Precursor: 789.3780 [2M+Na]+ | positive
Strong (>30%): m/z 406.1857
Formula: C20H25N5O3
Precursor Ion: C40H50N10NaO6+
Fragments: 406.1857 C20H25N5NaO3+
Instrument: Bruker timsTOF Pro 2
Collision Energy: 20 eV
Ccs: 279.2
